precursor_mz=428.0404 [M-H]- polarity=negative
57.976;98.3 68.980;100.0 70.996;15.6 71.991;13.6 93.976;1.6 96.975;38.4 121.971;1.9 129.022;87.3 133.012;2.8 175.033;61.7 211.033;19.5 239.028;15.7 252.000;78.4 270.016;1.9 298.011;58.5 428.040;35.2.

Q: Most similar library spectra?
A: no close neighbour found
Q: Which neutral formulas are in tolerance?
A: C19H16ClN5OS2 (-1.9 ppm), C12H13F2N3O12 (+2.2 ppm), C14H18F2NO8PS (+4.2 ppm); 145 CHNOPSFCl formulas within 5 ppm
Q: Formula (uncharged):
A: C19H16ClN5OS2
Q: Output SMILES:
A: c1(NC(=O)Cc2csc(-n3nc(C)c(Cl)c3C)n2)nc(-c2ccccc2)cs1
Q: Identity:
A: 2-[2-(4-chloro-3,5-dimethyl-1H-pyrazol-1-yl)-1,3-thiazol-4-yl]-N-(4-phenyl-1,3-thiazol-2-yl)acetamide
Q: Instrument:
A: Orbitrap ID-X, MSn scans merged into one pseudo-MS2
Q: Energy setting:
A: stepped or merged NCE 20/30/40/60
